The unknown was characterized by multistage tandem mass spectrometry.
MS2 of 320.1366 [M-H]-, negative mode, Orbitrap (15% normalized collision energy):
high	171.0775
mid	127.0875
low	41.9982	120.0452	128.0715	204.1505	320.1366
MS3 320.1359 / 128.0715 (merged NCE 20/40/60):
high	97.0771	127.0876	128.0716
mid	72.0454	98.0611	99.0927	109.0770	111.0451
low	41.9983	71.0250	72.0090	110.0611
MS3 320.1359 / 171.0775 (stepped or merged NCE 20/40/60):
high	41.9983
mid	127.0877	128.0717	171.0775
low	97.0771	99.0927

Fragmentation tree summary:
C14H18N5O4-, minus C8H8N4O2 gives C6H10NO2-
C14H18N5O4-, minus C7H7N3O gives C7H11N2O3-
- Suggest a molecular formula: C14H19N5O4
- Please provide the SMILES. [N-]=[N+]=Nc1ccccc1COC(=O)NCCCCC(N)C(=O)O
